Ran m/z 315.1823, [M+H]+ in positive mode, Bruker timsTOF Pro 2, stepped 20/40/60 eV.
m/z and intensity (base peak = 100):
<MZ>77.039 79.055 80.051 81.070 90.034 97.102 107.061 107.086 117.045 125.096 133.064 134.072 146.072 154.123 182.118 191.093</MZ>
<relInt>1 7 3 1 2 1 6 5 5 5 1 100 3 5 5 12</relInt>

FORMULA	C17H22N4O2
PRECURSOR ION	C17H23N4O2+
FRAGMENTS	191.093 C9H11N4O+, 134.072 C7H8N3+, 79.055 C6H7+
SMILES	O=C(CCC1CCCC1)NCC(=O)Nc1ccc2c[nH]nc2c1
